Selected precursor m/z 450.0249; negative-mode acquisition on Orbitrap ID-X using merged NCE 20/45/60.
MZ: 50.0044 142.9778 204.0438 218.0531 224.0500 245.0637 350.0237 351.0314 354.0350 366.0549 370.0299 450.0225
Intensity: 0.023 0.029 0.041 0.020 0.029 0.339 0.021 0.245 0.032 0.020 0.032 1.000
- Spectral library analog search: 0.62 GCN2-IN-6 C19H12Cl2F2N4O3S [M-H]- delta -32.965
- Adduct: [M-H]-
- Monoisotopic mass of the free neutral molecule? 451.0317
- Give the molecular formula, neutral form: C18H12ClF2N5O3S
- Give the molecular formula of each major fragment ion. 245.0637 C12H7F2N4-
- Anyone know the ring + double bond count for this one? 14
- Enter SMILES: COc1ncc(Cl)cc1S(=O)(=O)Nc1ccc(F)c(C#Cc2cnc(N)nc2)c1F
- Give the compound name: GCN2iB
